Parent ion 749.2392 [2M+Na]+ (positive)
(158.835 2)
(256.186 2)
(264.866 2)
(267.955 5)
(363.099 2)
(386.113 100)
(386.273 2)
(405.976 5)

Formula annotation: C17H21N3O4S. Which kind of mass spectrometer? Bruker timsTOF Pro 2. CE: 20 eV. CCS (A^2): 281.2.
